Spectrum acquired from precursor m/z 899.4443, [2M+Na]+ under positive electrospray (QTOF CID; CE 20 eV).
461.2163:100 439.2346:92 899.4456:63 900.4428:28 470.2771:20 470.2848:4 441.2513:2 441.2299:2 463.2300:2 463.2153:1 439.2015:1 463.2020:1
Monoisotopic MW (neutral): 438.2267. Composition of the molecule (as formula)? C24H30N4O4. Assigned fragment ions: 461.2163 C24H30N4NaO4+.
